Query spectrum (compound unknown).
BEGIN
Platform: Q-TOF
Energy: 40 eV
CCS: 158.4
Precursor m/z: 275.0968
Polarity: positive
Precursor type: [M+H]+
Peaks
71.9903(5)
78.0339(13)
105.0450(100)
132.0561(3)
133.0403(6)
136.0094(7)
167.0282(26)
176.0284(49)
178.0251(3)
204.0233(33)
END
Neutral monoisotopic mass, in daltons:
274.0888
Which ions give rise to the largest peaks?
204.0233 C9H6N3OS+, 176.0284 C8H6N3S+, 167.0282 C7H7N2OS+
Chemical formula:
C13H14N4OS
Structure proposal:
O=C(c1csc(Nc2ccccn2)n1)N1CCCC1
